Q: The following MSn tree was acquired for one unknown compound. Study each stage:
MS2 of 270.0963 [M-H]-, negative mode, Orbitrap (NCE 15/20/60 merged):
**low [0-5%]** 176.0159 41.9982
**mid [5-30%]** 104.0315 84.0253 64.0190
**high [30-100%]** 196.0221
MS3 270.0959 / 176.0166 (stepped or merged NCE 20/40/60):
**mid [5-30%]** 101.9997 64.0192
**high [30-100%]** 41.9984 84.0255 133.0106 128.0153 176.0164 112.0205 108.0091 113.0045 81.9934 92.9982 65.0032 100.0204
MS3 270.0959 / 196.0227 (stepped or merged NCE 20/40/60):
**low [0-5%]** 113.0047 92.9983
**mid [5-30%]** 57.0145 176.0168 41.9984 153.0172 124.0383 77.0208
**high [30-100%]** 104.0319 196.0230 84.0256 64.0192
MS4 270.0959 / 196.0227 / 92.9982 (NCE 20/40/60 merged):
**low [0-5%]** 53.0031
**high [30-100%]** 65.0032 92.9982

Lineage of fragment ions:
C10H15F3NO4-, minus C4H11FO gives C6H4F2NO3-
C10H15F3NO4-, minus C4H10O gives C6H5F3NO3-
Q: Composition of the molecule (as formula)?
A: C10H16F3NO4
Q: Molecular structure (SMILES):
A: CC(C)(C)OC(=O)NC(CCC(F)(F)F)C(=O)O
